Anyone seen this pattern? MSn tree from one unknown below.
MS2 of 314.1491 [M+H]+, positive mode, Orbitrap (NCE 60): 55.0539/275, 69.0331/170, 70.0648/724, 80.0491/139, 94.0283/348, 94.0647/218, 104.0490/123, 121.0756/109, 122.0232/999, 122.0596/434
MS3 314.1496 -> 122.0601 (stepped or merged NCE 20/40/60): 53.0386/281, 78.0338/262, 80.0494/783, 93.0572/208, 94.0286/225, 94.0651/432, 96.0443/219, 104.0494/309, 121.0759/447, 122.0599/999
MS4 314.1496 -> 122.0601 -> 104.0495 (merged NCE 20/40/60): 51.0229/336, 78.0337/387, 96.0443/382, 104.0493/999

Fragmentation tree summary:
C17H20N3O3+ -(C10H12N2O2)-> C7H8NO+ -(H2O)-> C7H6N+
Question: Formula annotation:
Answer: C17H19N3O3
Question: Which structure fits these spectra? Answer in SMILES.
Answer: O=C(NCC(O)c1ccccn1)c1ccnc(OCC2CC2)c1
